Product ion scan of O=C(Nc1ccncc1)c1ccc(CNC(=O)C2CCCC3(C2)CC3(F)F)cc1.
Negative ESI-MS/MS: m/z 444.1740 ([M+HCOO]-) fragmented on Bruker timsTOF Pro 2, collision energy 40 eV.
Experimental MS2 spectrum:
252.079 11
348.173 72
358.156 6 C22H20N3O2-
378.163 8 C22H21FN3O2-
398.169 100 C22H22F2N3O2-
